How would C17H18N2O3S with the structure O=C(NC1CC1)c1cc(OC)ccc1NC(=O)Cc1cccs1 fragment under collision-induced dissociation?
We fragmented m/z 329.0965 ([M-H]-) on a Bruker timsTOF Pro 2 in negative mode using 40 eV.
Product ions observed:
**30-100%** 161.0355 / 190.0746
**5-30%** 107.0375 / 122.9908 / 174.0554 / 189.0669 / 205.0980 / 216.0540
**0-5%** 118.0299 / 172.0635 / 217.0613
